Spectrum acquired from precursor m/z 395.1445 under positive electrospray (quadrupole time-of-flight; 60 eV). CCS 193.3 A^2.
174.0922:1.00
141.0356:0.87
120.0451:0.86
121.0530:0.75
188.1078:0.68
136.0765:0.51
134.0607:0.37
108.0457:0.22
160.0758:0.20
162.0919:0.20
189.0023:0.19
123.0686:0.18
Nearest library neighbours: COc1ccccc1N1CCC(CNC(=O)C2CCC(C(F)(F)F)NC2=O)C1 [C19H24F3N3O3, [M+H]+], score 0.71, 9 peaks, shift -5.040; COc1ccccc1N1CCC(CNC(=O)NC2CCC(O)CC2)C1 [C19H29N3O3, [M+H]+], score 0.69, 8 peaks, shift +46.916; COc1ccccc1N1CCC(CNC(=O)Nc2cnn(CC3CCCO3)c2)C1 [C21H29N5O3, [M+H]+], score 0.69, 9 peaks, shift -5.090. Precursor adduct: [M+H]+. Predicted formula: C19H23FN2O4S. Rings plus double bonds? 9. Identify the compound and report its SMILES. COc1ccc(S(=O)(=O)NCC2CCN(c3ccccc3OC)C2)c(F)c1.
